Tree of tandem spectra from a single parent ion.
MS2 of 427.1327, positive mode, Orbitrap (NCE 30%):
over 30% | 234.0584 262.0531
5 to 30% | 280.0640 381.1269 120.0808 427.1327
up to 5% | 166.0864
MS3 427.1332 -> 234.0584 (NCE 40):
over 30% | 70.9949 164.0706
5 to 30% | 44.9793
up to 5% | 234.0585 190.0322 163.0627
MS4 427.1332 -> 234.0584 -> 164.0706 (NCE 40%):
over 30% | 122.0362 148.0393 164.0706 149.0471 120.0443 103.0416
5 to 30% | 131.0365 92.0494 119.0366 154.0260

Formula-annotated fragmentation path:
C22H23N2O5S+ -(C10H11NO3)-> C12H12NO2S+ -(C3H2S)-> C9H10NO2+
ADDUCT	[M+H]+
FORMULA	C22H22N2O5S
SMILES	COc1cccc(-c2nc(CC(=O)NC(Cc3ccccc3)C(=O)O)cs2)c1OC
